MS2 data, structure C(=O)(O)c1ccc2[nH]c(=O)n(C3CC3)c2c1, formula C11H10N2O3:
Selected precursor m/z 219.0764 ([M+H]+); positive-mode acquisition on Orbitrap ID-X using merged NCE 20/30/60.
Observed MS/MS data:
strong (>30%): 163.0502 [C8H7N2O2+] 219.0763 [C11H11N2O3+]
medium (5-30%): 41.0385 [C3H5+] 92.0491 119.0602 [C7H7N2+] 147.0552 [C8H7N2O+] 159.0066 161.0344 [C8H5N2O2+] 175.0866 [C10H11N2O+] 191.0451 [C9H7N2O3+]
weak (<5%): 65.0382 105.0444 [C6H5N2+] 117.0444 [C7H5N2+] 134.0473 [C7H6N2O+] 151.0500 [C7H7N2O2+] 173.0710 [C10H9N2O+] 179.0452 [C8H7N2O3+] 201.0657 [C11H9N2O2+]
